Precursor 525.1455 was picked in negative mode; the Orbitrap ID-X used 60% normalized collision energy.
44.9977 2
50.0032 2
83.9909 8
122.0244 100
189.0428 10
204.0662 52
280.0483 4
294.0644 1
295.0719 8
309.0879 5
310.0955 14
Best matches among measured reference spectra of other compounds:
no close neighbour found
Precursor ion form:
[M+HCOO]-
Formula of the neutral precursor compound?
C24H24N4O5S
Q: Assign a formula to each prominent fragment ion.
309.0879 C17H13N2O4-; 83.9909 C3H2NS-
Neutral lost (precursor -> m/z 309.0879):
C8H12N2O3S
Total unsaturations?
15
Class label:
Ethers
Functional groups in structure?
methoxy, urea, benzene ring, pyridine, thiazole
What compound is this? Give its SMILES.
c1(NC(=O)NC(C)c2nccs2)ccc(Oc2ccnc3cc(OC)c(OC)cc23)cc1OC
